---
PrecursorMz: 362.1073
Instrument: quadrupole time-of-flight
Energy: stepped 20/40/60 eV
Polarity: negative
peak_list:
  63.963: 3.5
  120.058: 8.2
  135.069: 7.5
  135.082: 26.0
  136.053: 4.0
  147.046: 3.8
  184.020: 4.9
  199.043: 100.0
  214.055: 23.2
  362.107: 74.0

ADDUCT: [M-H]-
FORMULA: C18H21NO5S
SMILES: COc1cc(C)c(S(=O)(=O)NC(Cc2ccccc2)C(=O)O)cc1C
NAME: (2S)-2-(4-methoxy-2,5-dimethylbenzenesulfonamido)-3-phenylpropanoic acid
